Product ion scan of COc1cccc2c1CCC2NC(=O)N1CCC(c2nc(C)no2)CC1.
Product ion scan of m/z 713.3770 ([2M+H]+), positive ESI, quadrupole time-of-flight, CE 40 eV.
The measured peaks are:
147.0763, 15;
147.0801, 18;
194.0922, 69;
211.1201, 100
